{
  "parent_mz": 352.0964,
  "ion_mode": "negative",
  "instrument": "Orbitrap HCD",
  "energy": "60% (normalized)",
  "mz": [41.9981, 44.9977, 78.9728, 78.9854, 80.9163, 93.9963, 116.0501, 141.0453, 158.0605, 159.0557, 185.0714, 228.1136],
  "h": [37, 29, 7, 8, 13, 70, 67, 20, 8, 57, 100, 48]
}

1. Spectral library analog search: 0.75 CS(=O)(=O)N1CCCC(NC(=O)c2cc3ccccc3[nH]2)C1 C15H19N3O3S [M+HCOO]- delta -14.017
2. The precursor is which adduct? [M+HCOO]-
3. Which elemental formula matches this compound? C14H17N3O3S
4. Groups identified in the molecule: amide, sulfonamide, benzene ring, indole, piperazine
5. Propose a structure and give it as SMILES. N1(S(C)(=O)=O)CCN(C(=O)c2cccc3cc[nH]c23)CC1
